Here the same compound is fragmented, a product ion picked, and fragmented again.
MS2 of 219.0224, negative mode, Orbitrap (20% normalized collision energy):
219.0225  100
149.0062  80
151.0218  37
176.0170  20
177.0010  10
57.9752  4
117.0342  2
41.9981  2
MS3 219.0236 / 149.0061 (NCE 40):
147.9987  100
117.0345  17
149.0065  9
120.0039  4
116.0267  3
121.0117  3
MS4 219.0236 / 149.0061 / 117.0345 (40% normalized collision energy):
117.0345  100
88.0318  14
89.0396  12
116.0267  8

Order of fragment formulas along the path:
C10H7N2O2S-, minus C2H2N2O gives C8H5OS-, minus S gives C8H5O-
Adduct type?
[M-H]-
Chemical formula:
C10H8N2O2S
What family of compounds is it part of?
Phenols / 1-hydroxy-2-unsubstituted benzenoids
What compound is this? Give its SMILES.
NC1=NC(=O)C(=Cc2ccc(O)cc2)S1
What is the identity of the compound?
Z-5-(4-Hydroxybenzylidene)-2-imino-1,3-thiazolidin-4-one
